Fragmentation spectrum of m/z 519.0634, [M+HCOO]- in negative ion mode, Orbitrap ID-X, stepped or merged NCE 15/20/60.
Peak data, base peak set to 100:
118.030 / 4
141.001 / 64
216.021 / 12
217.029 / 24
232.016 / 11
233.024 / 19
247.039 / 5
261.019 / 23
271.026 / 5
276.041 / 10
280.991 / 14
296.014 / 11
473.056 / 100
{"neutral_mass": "474.0652", "neutral_losses": "CH2O2 (formic acid from the adduct) to 473.056", "formula": "C22H19ClN2O6S", "groups": "amide, methoxy, aniline nitrogen, sulfonamide, benzene ring, aryl chloride", "smiles": "COc1ccc(Cl)cc1N(CC(=O)Nc1ccc2c(c1)OCO2)S(=O)(=O)c1ccccc1"}
